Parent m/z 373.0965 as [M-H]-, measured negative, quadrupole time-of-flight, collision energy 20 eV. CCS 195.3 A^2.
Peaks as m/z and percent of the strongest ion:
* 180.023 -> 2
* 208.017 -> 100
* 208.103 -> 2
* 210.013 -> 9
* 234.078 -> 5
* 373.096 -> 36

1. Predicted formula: C19H19ClN2O4
2. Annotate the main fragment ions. 234.078 C12H12NO4-, 208.017 C10H7ClNO2-
3. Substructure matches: amide; lactam; methoxy; benzene ring; aryl chloride
4. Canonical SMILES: COc1ccc(N2CC(C(=O)Nc3ccc(Cl)cc3)CC2=O)c(OC)c1
